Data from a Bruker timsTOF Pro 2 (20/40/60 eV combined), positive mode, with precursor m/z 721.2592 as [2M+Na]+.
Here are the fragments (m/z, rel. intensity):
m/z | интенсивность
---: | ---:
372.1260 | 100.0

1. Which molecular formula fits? C18H23NO4S
